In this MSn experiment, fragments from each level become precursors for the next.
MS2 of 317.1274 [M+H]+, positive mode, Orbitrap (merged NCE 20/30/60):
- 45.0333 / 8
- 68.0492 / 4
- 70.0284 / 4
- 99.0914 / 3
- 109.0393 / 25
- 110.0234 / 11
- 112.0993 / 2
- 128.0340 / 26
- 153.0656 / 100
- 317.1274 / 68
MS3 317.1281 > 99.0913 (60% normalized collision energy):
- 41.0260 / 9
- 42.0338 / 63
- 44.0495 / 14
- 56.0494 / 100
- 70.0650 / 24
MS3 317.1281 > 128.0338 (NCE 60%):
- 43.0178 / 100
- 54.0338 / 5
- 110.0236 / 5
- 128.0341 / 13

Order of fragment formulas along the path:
C12H21N4O4S+ -(C7H10N2O4S)-> C5H11N2+
{"formula": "C12H20N4O4S", "smiles": "Cc1cc(C(=O)NCCN2CCN(S(C)(=O)=O)CC2)no1"}
